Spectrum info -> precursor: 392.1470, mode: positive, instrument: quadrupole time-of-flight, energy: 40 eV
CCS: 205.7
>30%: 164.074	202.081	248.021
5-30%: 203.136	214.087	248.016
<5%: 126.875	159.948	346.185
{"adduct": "[M+H]+", "formula": "C19H25N3O2S2", "smiles": "c1ccn(-c2sc3c(c2C(=O)N(CC)CC(=O)NC(C)C)CCSC3)c1"}
